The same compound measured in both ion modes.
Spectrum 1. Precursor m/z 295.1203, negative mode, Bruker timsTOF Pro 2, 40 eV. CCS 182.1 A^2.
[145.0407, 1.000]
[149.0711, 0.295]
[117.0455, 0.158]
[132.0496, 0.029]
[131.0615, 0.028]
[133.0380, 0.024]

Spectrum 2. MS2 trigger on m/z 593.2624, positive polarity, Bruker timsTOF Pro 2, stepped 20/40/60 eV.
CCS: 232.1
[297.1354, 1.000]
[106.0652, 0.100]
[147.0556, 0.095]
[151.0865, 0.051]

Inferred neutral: 296.1276 from 295.1203 as [M-H]-, 296.1276 from 593.2624 as [2M+H]+
1. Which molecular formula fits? C16H16N4O2
2. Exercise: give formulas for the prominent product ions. from the [2M+H]+ precursor, 297.1354 C16H17N4O2+; 151.0865 C8H11N2O+; 147.0556 C8H7N2O+; 106.0652 C7H8N+
3. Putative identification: N-[(2-oxo-2,3-dihydro-1H-1,3-benzodiazol-5-yl)methyl]-3-(pyridin-4-yl)propanamide
4. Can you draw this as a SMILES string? O=C(CCc1ccncc1)NCc1ccc2[nH]c(=O)[nH]c2c1
